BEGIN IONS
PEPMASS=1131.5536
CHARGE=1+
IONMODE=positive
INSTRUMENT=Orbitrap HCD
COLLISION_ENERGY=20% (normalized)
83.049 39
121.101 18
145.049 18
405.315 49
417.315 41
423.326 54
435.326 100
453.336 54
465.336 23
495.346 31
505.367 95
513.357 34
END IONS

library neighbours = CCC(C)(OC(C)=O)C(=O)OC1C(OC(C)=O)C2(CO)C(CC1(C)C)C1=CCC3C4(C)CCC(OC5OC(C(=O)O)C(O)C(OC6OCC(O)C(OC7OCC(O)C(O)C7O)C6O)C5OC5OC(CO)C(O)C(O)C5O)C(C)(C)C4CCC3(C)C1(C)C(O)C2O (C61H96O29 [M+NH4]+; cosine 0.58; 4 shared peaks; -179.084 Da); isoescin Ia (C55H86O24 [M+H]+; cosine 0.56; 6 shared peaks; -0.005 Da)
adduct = [M+H]+
formula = C55H86O24
fragments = 513.357 C32H49O5+; 495.346 C32H47O4+; 145.049 C6H9O4+; 121.101 C9H13+; 83.049 C5H7O+
smiles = OC1C(OC2C(OC3CCC4(C)C(CCC5(C)C4CC=C4C6CC(C)(C)C(OC(=O)C(C)=CC)C(OC(C)=O)C6(CO)C(O)CC45C)C3(C)CO)OC(C(=O)O)C(OC3OC(CO)C(O)C(O)C3O)C2O)OC(CO)C(O)C1O
name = beta-Escin
reported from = Aesculus hippocastanum, Aesculus chinensis, Aesculus turbinata and others
